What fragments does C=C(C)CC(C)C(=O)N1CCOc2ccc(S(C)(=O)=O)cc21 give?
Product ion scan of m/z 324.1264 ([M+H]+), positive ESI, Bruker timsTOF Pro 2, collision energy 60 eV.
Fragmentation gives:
LARGE (30-100%): 83.0857 [C6H11+]; 104.0501 [C7H6N+]; 105.0582 [C7H7N+]; 119.0373; 120.0449; 133.0528 [C8H7NO+]; 135.0684 [C8H9NO+]. MEDIUM (5-30%): 77.0387 [C6H5+]; 78.0470 [C6H6+]; 92.0265 [C6H4O+]; 130.0662 [C9H8N+]; 132.0451 [C8H6NO+]; 146.0605 [C9H8NO+]; 158.0604 [C10H8NO+]; 160.0763 [C10H10NO+]; 161.0836 [C10H11NO+]; 174.0918 [C11H12NO+]; 188.0712 [C11H10NO2+]; 198.0227 [C8H8NO3S+]; 212.0371 [C9H10NO3S+].
